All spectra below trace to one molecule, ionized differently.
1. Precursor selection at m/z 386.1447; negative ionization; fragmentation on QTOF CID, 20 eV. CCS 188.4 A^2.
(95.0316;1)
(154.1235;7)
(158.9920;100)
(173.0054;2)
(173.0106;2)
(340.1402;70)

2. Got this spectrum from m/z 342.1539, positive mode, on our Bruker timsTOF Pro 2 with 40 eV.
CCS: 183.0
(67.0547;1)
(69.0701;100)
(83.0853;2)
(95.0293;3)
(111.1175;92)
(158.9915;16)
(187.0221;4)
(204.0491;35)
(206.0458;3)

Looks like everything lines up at 341.1465 from 386.1447 as [M+HCOO]-; 341.1466 from 342.1539 as [M+H]+ neutral.
Q: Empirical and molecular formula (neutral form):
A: C17H24FNO3S
Q: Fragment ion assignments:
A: from the [M+HCOO]- precursor, 340.1402 C17H23FNO3S-, 158.9920 C6H4FO2S-, 154.1235 C9H16NO-
Q: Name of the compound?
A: N-[2-(4-fluorobenzenesulfonyl)ethyl]-4,4-dimethylcyclohexane-1-carboxamide
Q: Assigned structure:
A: CC1(C)CCC(C(=O)NCCS(=O)(=O)c2ccc(F)cc2)CC1
